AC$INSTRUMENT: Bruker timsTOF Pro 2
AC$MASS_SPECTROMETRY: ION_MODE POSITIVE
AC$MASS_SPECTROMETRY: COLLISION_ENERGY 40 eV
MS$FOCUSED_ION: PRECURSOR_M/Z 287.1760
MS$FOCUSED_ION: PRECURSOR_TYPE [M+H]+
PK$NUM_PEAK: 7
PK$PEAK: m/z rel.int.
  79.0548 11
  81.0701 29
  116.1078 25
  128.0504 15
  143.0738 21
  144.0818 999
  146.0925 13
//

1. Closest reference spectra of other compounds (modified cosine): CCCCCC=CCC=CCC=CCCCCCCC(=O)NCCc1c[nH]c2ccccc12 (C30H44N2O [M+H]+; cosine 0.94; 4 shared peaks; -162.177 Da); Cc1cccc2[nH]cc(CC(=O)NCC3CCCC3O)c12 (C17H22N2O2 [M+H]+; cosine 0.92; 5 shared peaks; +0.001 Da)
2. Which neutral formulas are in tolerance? C12H25F3N2S (-1.2 ppm), C14H23FN2O3 (-1.9 ppm), C17H22N2O2 (+2.1 ppm), C14H26ClF3 (+4.2 ppm); 16 CHNOPSFCl formulas within 10 ppm
3. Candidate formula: C17H22N2O2
4. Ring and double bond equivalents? 8
5. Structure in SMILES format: Cn1cc(CC(=O)NCCC2CCCO2)c2ccccc21
